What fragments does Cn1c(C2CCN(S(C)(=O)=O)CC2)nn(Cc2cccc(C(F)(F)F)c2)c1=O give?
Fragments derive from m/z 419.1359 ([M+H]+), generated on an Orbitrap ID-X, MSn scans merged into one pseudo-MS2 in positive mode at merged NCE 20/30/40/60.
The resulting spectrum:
80.0494|0.11 [C5H6N+] 83.0291|0.16 89.0385|0.08 [C7H5+] 99.0229|0.07 109.0448|0.64 [C7H6F+] 122.0525|0.07 141.0510|0.07 [C8H7F2+] 159.0416|1.00 [C8H6F3+] 300.1383|0.19 320.1441|0.07 399.1295|0.18 [C17H21F2N4O3S+] 419.1355|0.41 [C17H22F3N4O3S+]
